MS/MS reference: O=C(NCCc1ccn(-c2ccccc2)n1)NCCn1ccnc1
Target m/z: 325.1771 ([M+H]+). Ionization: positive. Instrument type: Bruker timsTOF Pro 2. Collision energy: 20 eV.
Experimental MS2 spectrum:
{171.092, 96}
{182.118, 71}
{257.140, 1000}
{325.177, 115}
